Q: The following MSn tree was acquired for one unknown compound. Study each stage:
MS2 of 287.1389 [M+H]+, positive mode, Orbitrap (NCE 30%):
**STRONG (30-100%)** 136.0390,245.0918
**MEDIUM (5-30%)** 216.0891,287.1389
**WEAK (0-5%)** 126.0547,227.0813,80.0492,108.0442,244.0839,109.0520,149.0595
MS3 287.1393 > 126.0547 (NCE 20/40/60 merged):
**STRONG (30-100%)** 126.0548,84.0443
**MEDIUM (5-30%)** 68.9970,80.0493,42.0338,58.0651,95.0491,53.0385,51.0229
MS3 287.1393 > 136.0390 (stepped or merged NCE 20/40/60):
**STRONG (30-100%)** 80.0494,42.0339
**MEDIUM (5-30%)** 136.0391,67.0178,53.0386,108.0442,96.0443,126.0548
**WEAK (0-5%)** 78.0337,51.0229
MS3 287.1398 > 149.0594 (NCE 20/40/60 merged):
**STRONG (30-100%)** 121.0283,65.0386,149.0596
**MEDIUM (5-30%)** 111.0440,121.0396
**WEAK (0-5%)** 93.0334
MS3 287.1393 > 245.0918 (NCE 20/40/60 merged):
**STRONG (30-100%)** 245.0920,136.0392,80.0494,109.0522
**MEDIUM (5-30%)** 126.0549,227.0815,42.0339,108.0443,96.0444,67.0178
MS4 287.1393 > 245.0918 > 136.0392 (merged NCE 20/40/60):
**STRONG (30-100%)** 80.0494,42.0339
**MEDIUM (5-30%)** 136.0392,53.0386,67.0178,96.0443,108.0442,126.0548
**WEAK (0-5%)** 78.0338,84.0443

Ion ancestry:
C16H19N2O3+ -(C9H13NO)-> C7H6NO2+
C16H19N2O3+ -(C7H10N2O)-> C9H9O2+
C16H19N2O3+ -(C3H6)-> C13H13N2O3+ -(C6H7NO)-> C7H6NO2+
formula	C16H18N2O3
smiles	CC(C)Oc1ccccc1NC(=O)c1ccn(C)c(=O)c1
name	1-methyl-2-oxo-N-[2-(propan-2-yloxy)phenyl]-1,2-dihydropyridine-4-carboxamide
